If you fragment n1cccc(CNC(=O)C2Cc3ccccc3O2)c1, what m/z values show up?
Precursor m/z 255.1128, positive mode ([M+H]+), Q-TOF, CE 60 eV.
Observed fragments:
strong (>30%): 91.055 [C7H7+] 92.050 [C6H6N+] 93.057 [C6H7N+]
medium (5-30%): 65.038 [C5H5+] 77.039 [C6H5+] 79.042 [C5H5N+] 80.049 [C5H6N+] 103.054 [C8H7+] 107.061 [C6H7N2+] 119.061 [C7H7N2+] 135.056 [C7H7N2O+]
weak (<5%): 67.042 [C4H5N+] 119.050 [C8H7O+]
